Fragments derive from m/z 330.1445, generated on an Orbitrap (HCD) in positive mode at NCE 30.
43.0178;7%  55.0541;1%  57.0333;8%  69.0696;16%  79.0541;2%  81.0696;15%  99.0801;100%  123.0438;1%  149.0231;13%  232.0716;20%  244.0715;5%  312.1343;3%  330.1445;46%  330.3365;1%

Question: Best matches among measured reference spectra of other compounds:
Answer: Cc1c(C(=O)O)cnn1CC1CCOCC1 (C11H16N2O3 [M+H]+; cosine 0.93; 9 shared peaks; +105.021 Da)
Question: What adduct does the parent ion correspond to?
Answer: [M+H]+
Question: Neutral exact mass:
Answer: 329.1376
Question: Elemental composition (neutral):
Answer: C17H19N3O4
Question: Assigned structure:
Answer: O=C(Nc1cnn(CC2CCOCC2)c1)c1ccc2c(c1)OCO2
